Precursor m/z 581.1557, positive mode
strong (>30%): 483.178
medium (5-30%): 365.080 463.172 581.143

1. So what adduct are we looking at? [M+H]+
2. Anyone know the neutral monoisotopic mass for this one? 580.1483
3. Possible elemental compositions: C17H34ClN6O10PS (+0.2 ppm), C23H26FN6O9P (+0.2 ppm), C21H27ClF2N6O9 (-2.0 ppm), C15H31Cl2F4N8O5P (+2.8 ppm), C22H26Cl2N10O5 (+3.4 ppm); 418 CHNOPSFCl formulas within 5 ppm
4. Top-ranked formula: C23H26FN6O9P
5. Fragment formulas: 483.178 C23H24FN6O5+, 463.172 C23H23N6O5+
6. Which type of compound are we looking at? Aniline and substituted anilines
7. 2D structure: COc1cc(Nc2ncc(F)c(Nc3ccc4c(n3)N(COP(=O)(O)O)C(=O)C(C)(C)O4)n2)cc(OC)c1OC
8. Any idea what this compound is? Fostamatinib
9. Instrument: Orbitrap ID-X
10. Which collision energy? 30% (normalized)
